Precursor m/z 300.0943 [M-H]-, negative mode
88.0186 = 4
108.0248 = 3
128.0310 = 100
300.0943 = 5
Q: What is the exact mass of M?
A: 301.1027
Q: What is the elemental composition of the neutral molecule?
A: C16H13F2N3O
Q: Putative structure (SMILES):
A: Fc1ccc(NC(=O)Nc2cn(C)c3ccccc23)cc1F
Q: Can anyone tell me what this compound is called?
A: 1-(3,4-difluorophenyl)-3-(1-methyl-1H-indol-3-yl)urea
Q: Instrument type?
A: Orbitrap ID-X
Q: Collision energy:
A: stepped or merged NCE 15/20/60
